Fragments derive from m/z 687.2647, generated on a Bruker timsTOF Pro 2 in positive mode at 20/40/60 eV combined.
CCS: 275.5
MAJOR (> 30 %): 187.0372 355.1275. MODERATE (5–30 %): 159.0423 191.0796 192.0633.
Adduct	[2M+Na]+
Formula	C17H20N2O5
Precursor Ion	C34H40N4NaO10+
Fragments	355.1275 C17H20N2NaO5+; 191.0796 C8H12N2NaO2+; 187.0372 C9H8NaO3+
Rdbe	9
Smiles	COc1ccc(C(NC(=O)c2cc(C(C)(C)C)on2)C(=O)O)cc1
